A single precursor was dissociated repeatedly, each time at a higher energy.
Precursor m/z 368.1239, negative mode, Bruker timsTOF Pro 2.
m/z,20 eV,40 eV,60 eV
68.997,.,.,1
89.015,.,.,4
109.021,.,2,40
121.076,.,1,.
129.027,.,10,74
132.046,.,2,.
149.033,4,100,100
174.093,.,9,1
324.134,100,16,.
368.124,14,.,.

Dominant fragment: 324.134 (C16H17F3N3O-) at low energy, 149.033 (C5H4F3N2-) at high energy.
1. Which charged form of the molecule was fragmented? [M-H]-
2. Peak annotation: 324.134 C16H17F3N3O-, 149.033 C5H4F3N2-, 129.027 C5H3F2N2-, 109.021 C5H2FN2-
3. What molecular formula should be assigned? C17H18F3N3O3
4. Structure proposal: Cc1cn(C(C)(C)C(=O)Nc2cccc(CC(=O)O)c2)nc1C(F)(F)F
5. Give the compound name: 2-(3-{2-methyl-2-[4-methyl-3-(trifluoromethyl)-1H-pyrazol-1-yl]propanamido}phenyl)acetic acid
